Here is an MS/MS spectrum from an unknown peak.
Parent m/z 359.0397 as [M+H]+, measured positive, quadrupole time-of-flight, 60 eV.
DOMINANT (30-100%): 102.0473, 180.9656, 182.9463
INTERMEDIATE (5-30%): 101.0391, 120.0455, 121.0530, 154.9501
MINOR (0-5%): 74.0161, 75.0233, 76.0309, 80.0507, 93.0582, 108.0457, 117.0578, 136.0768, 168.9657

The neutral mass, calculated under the [M+H]+ assumption, is 359.0397 - 1.0073 = 358.0324 Da.
Allowing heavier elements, C17H15BrN2O2 fits at +2.0 ppm (RDBE 11).
With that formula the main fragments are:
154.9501 C6H4Br+, loss of C11H12N2O2
121.0530 C7H7NO+, loss of C10H9BrNO
120.0455 C7H6NO+, loss of C10H10BrNO
108.0457 C6H6NO+, loss of C11H10BrNO
Which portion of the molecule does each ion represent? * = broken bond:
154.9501 *c1ccccc1Br
121.0530 *Nc1ccccc1OC
120.0455 *Nc1ccccc1OC
108.0457 *Nc1ccccc1O*
Match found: C17H15BrN2O2 / c1ccc(NCc2ncc(-c3ccccc3Br)o2)c(OC)c1
